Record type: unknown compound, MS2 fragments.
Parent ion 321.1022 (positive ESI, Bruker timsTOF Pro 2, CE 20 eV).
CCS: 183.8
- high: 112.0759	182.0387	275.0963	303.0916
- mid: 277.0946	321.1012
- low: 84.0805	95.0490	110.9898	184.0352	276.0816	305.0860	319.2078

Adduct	[M+H]+
Formula	C14H16N4O3S
Smiles	O=C1CCCCC(C(=O)NCc2noc(-c3cccs3)n2)N1
